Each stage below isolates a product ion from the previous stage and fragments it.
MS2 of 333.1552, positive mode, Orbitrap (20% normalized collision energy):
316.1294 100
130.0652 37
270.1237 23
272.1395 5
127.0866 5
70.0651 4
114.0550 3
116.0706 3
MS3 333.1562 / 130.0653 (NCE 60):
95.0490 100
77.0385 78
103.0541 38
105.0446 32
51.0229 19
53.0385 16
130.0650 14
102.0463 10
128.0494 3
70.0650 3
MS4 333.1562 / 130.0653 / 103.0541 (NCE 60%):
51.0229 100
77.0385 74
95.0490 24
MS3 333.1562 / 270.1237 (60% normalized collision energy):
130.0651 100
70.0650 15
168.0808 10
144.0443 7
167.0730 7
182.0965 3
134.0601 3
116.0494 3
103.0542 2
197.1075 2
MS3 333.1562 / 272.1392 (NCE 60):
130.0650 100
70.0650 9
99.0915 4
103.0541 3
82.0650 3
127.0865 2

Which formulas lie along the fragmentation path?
C16H21N4O4+, minus C7H13N3O4 gives C9H8N+, minus CHN gives C8H7+
C16H21N4O4+, minus CH5NO2 gives C15H16N3O2+
C16H21N4O4+, minus CH3NO2 gives C15H18N3O2+
Precursor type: [M+H]+
Formula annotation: C16H20N4O4
Into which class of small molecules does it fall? Organic acids and derivatives > Carboxylic acids and derivatives > Amino acids, peptides, and analogues
SMILES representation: NC(=O)NCCCC(NC(=O)Cn1ccc2ccccc21)C(=O)O
Name: EiM08-11096
